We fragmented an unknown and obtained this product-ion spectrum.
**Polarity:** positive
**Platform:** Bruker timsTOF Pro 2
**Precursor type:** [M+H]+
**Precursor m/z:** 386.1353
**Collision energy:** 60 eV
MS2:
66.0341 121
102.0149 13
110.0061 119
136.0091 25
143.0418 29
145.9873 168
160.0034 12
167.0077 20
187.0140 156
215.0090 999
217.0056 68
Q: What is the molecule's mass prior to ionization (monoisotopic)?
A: 385.1272
Q: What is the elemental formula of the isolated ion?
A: C17H22F2N3O3S+
Q: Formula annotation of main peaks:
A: 217.0056 C10H5N2O2S+, 215.0090 C8H5F2N2OS+, 66.0341 C4H4N+
Q: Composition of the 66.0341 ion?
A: C4H4N+
Q: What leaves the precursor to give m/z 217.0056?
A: C7H17F2NO
Q: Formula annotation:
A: C17H21F2N3O3S
Q: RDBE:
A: 8
Q: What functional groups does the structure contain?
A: amide, thiophene, pyrazole
Q: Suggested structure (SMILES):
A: Cn1nc(C(F)F)c2cc(C(=O)N3CCOCC4(CCOCC4)C3)sc21
Q: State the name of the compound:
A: 11-[3-(difluoromethyl)-1-methyl-1H-thieno[2,3-c]pyrazole-5-carbonyl]-3,8-dioxa-11-azaspiro[5.6]dodecane
